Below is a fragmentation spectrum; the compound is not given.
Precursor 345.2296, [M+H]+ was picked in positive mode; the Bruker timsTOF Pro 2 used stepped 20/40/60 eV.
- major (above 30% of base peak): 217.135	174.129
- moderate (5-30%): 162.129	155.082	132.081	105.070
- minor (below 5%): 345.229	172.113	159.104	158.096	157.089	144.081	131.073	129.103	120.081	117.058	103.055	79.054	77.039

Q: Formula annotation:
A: C19H28N4O2
Q: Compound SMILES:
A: Cc1ccc(CNC(=O)NCC(=O)N2CCCC2)c(N2CCCC2)c1
